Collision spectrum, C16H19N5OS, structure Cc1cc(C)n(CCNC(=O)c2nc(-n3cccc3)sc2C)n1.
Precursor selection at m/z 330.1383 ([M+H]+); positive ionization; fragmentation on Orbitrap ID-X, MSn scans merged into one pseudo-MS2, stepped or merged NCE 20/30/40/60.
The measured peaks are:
strong (>30%): 44.9794 70.9949 119.0602 [C7H7N2+] 122.0058 123.0915 [C7H11N2+] 163.0324 [C8H7N2S+] 166.0975 [C8H12N3O+] 191.0274 [C9H7N2OS+] 234.0697 [C11H12N3OS+]
medium (5-30%): 42.0339 [C2H4N+] 51.0229 [C4H3+] 54.0338 [C3H4N+] 65.0385 68.9793 70.0286 [C3H4NO+] 78.0337 [C5H4N+] 92.0493 [C6H6N+] 93.0446 [C5H5N2+] 94.9949 97.0759 [C5H9N2+]
